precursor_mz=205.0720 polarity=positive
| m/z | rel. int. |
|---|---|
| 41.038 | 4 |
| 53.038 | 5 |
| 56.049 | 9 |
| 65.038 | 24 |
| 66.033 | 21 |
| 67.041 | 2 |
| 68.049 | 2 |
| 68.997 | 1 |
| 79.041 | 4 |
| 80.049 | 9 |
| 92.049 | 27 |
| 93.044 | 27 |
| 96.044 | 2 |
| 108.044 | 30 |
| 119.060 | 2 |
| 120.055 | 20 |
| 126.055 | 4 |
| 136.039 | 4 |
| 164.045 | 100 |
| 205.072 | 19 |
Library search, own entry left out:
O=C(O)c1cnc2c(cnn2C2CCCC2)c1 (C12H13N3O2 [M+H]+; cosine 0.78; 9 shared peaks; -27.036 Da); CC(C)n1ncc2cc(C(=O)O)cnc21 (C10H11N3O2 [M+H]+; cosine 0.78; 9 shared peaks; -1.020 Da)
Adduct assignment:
[M+H]+
Write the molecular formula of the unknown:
C9H8N4O2
Structure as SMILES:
Cc1nn(-c2cccnc2)nc1C(=O)O
Which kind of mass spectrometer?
Orbitrap ID-X
Collision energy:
NCE 15/20/60 merged
